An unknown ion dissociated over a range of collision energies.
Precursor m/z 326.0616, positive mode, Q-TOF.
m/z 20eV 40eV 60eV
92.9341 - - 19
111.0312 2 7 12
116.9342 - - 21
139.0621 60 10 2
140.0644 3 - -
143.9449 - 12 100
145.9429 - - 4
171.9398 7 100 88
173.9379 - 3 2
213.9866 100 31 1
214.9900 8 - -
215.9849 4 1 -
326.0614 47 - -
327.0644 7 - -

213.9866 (C8H9BrNO+) dominates at low energy and 143.9449 (C4H3BrN+) at high energy.
1. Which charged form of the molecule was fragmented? [M+H]+
2. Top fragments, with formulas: 213.9866 C8H9BrNO+, 171.9398 C5H3BrNO+, 143.9449 C4H3BrN+, 139.0621 C5H7N4O+, 111.0312 C3H3N4O+
3. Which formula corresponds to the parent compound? C12H16BrN5O
4. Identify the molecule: 4-bromo-N-(4-ethyl-4H-1,2,4-triazol-3-yl)-1-(propan-2-yl)-1H-pyrrole-2-carboxamide
5. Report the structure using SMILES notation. CCn1cnnc1NC(=O)c1cc(Br)cn1C(C)C
